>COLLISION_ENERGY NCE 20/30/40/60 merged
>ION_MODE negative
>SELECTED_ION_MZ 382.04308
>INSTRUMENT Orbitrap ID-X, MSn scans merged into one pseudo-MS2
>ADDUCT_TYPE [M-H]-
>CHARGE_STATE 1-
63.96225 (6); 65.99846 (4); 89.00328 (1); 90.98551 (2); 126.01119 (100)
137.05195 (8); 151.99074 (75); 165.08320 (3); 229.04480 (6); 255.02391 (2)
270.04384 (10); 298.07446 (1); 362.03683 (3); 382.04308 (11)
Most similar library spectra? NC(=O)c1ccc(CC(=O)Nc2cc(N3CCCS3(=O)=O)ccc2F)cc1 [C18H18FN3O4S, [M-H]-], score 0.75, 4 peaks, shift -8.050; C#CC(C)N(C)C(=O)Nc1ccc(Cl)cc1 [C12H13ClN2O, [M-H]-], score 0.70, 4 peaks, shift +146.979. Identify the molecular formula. C16H15ClFN3O3S. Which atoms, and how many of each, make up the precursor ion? C16H14ClFN3O3S-. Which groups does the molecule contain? amide, aniline nitrogen, sulfonamide, benzene ring, pyridine, aryl fluoride, aryl chloride. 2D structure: O=C(Cc1ccc(Cl)cn1)Nc1cc(N2CCCS2(=O)=O)ccc1F.
